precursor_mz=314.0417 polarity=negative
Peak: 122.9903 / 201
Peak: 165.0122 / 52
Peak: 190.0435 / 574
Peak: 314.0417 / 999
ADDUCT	[M-H]-
FORMULA	C15H13N3OS2
FRAGMENTS	122.9903 C6H3OS-
GROUPS	amide; benzene ring; thiophene
SMILES	s1cccc1CC(=O)Nc1nnc(Cc2ccccc2)s1
INSTRUMENT	Orbitrap ID-X
COLLISION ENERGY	20% (normalized)
